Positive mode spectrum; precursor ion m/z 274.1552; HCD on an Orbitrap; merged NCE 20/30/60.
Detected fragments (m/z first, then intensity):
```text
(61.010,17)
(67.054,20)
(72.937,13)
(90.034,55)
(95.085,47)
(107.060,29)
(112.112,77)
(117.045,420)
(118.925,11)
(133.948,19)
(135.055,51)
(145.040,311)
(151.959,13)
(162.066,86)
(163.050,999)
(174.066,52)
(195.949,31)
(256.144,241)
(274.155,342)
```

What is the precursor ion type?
[M+H]+
Mass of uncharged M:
273.1477
What's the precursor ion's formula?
C15H20N3O2+
Assigned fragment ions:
256.144 C15H18N3O+; 162.066 C8H8N3O+; 145.040 C8H5N2O+; 117.045 C7H5N2+; 112.112 C7H14N+
How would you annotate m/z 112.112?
C7H14N+
Which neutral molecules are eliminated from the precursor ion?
H2O (water) to 256.144
Write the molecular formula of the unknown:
C15H19N3O2
Unsaturation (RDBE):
8
Structural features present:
amide, alcohol, pyridine
Suggested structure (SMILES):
O=C(NCC(O)C1CCCC1)c1cc2cccnc2[nH]1
